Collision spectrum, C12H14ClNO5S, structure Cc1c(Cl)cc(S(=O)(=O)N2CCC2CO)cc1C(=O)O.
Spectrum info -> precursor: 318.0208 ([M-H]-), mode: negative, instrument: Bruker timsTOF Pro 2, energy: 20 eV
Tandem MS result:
125.0171	3
188.9787	55
203.9891	3
246.0002	100
274.0322	11
318.0219	10
CCS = 165.0
